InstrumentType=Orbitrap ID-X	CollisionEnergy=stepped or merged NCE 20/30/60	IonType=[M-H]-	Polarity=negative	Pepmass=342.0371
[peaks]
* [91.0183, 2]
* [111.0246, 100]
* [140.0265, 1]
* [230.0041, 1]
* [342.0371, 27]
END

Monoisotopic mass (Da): 343.0445
Formula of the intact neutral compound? C15H15ClFNO3S
How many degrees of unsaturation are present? 8
Write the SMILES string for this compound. Cc1ccc(Cl)cc1NS(=O)(=O)CCOc1ccc(F)cc1
